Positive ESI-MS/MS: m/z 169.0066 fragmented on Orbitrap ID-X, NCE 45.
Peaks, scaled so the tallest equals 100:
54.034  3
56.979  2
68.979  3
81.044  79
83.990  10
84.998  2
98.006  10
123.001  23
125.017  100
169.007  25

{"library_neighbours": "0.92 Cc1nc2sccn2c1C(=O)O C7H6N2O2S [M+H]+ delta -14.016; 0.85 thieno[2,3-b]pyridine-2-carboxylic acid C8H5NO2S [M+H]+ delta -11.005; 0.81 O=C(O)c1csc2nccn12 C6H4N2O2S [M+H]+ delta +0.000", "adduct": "[M+H]+", "formula": "C6H4N2O2S", "fragments": "125.017 C5H5N2S+; 123.001 C5H3N2S+", "neutral_losses": "CO2 (carbon dioxide) to 125.017, CH2O2 (formic acid (or H2O + CO)) to 123.001", "smiles": "O=C(O)c1cn2ccnc2s1", "name": "IMIDAZO[2,1-B]THIAZOLE-2-CARBOXYLIC ACID"}
